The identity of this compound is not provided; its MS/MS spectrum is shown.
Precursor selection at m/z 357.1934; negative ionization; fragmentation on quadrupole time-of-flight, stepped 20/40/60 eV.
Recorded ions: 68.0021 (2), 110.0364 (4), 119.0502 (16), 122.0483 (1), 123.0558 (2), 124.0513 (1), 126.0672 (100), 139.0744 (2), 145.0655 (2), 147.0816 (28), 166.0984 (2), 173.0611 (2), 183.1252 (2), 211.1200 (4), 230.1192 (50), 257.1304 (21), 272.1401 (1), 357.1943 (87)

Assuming [M-H]-, what neutral mass results? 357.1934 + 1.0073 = 358.2007 Da.
Of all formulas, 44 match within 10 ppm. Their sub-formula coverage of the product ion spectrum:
C19H26N4O3 +0.5 ppm, 100%
C12H26N10OS -1.4 ppm, 100%
C14H27ClN8O +2.9 ppm, 100%
C15H22N10O +8.0 ppm, 100%
NOTE: C19H26N4O3 and C15H22N10O tie on coverage -> reporting C19H26N4O3 (+0.5 ppm, RDBE 9)
Formulas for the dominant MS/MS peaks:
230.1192 C14H16NO2-, loss of C5H9N3O
211.1200 C9H15N4O2-, loss of C10H10O
147.0816 C10H11O-, loss of C9H14N4O2
126.0672 C5H8N3O-, loss of C14H17NO2
119.0502 C8H7O-, loss of C11H18N4O2
110.0364 C4H4N3O-, loss of C15H21NO2
Annotation: CN(C)Cc1nc(C(C)(C)NC(=O)C2CCCc3c(O)cccc32)no1, C19H26N4O3
